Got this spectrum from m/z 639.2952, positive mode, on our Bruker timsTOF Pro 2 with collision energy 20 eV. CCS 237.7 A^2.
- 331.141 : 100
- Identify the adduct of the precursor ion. [2M+Na]+
- Deduce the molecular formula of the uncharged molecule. C19H20N2O2
- Peak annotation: 331.141 C19H20N2NaO2+
